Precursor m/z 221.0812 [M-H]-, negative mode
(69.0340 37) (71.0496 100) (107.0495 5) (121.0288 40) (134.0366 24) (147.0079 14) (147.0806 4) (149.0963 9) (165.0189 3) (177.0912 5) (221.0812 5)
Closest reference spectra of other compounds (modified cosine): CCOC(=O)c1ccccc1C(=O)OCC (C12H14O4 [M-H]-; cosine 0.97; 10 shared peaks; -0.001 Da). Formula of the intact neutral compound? C12H14O4. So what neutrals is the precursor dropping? CO2 (carbon dioxide) to 177.0912. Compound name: Monobutyl phthalate. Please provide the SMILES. CCCCOC(=O)c1ccccc1C(=O)O. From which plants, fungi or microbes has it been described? Oecophylla smaragdina. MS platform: Orbitrap ID-X. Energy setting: NCE 30.
